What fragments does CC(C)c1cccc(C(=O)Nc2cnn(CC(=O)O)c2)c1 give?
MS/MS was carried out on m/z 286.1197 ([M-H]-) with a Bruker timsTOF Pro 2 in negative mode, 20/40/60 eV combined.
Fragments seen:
242.1302 / 100.0 (C14H16N3O-)
162.0924 / 65.0 (C10H12NO-)
286.1196 / 28.3 (C15H16N3O3-)
215.1191 / 19.2
186.0926 / 18.4
170.0611 / 18.1
240.1134 / 8.2 (C14H14N3O-)
171.0685 / 7.3
161.0982 / 2.1
Ion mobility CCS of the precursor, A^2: 169.0
